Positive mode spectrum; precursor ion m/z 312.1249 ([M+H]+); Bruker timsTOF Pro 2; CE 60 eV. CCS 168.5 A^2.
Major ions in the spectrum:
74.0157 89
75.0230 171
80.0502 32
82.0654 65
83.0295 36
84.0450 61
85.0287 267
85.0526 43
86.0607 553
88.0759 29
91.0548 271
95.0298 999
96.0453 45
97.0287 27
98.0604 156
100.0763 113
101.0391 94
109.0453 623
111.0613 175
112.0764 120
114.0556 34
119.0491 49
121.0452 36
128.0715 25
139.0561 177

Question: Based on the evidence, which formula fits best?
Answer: C15H18FNO5
Question: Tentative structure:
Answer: CC(Oc1cccc(F)c1)C(=O)N1CCOC(CC(=O)O)C1
